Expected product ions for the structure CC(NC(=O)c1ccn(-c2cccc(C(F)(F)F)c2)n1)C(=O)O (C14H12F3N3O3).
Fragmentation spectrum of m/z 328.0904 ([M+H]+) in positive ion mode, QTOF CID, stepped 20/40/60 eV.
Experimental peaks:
115.042 | 21,
142.053 | 130 [C9H6N2+],
145.027 | 69 [C7H4F3+],
164.031 | 34,
184.038 | 32,
191.042 | 182 [C10H5F2N2+],
239.043 | 999 [C11H6F3N2O+],
282.086 | 236 [C13H11F3N3O+],
328.090 | 31 [C14H13F3N3O3+]
CCS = 176.1
